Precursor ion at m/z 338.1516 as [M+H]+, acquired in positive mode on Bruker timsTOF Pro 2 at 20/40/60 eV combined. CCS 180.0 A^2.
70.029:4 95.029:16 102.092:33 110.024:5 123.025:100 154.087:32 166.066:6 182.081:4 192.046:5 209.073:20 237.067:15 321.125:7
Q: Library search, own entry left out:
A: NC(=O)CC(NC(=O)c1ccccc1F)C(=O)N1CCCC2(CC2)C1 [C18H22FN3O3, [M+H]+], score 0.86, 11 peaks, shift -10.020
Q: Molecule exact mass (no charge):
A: 337.1438
Q: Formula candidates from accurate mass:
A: C16H20FN3O4 (+1.6 ppm), C16H20F5NO (-6.5 ppm), C16H23ClF3NO (+6.8 ppm), C11H23N5O5S (+6.9 ppm); 48 CHNOPSFCl formulas within 10 ppm
Q: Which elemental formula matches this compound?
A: C16H20FN3O4
Q: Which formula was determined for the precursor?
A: C16H21FN3O4+
Q: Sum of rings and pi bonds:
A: 8
Q: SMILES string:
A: CCOC1CN(C(=O)C(CC(N)=O)NC(=O)c2ccccc2F)C1
